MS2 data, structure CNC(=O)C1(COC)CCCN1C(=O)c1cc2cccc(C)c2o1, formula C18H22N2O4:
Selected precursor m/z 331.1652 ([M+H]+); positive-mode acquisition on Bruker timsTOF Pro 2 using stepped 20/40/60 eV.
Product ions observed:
77.0386 (5, C6H5+), 103.0544 (34, C8H7+), 114.0914 (3, C6H12NO+), 145.0652 (2), 159.0447 (100, C10H7O2+), 212.1072 (3, C14H14NO+), 213.1149 (3, C14H15NO+), 240.1023 (10, C15H14NO2+), 272.1291 (71, C16H18NO3+), 299.1391 (12, C17H19N2O3+), 300.1241 (5, C17H18NO4+)
Ion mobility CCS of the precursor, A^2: 178.7
